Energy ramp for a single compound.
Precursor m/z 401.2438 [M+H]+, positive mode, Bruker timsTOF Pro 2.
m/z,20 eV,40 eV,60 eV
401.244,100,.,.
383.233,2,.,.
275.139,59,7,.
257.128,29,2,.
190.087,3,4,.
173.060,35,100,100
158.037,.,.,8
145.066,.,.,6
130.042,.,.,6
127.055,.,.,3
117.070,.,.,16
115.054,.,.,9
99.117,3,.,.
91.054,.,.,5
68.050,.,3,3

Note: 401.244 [C23H33N2O4+] is the top peak at low CE, replaced by 173.060 [C11H9O2+] once the energy is high.
What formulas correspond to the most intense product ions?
275.139 C15H19N2O3+, 257.128 C15H17N2O2+, 173.060 C11H9O2+, 117.070 C9H9+
Formula:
C23H32N2O4
Please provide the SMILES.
CCc1oc2ccccc2c1C(=O)NC1CN(C(=O)C(C)C(CC)CC)CC1O
